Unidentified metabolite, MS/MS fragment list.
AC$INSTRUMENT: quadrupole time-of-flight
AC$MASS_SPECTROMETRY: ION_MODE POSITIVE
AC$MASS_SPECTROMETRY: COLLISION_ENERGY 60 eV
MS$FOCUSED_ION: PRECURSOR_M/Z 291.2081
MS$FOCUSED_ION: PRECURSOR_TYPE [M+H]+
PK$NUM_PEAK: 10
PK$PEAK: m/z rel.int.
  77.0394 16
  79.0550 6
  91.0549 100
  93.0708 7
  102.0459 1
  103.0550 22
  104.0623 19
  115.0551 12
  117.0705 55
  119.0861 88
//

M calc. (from [M+H]+): 291.2081 - 1.0073 = 290.2008 Da
Mass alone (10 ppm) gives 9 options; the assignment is C17H26N2O2, error +4.8 ppm, RDBE 6.
Here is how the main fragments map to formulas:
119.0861 C9H11+, loss of C8H16N2O2
117.0705 C9H9+, loss of C8H18N2O2
115.0551 C9H7+, loss of C8H20N2O2
104.0623 C8H8+, loss of C9H19N2O2
103.0550 C8H7+, loss of C9H20N2O2
93.0708 C7H9+, loss of C10H18N2O2
91.0549 C7H7+, loss of C10H20N2O2; benzyl/tropylium
79.0550 C6H7+, loss of C11H20N2O2
77.0394 C6H5+, loss of C11H22N2O2; phenyl
Candidate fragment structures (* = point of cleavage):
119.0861 *CCc1ccc(C)cc1
117.0705 *CCc1ccc(C)cc1
104.0623 *Cc1ccc(C)cc1
103.0550 *Cc1ccc(C)cc1
Confirmed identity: (2R)-2-amino-N-[2-(4-methylphenyl)ethyl]-N-[(oxolan-2-yl)methyl]propanamide, C17H26N2O2, Cc1ccc(CCN(CC2CCCO2)C(=O)C(C)N)cc1
